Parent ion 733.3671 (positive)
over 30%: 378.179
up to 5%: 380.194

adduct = [2M+Na]+
formula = C20H25N3O3
instrument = Bruker timsTOF Pro 2
collision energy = 60 eV
ccs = 264.1
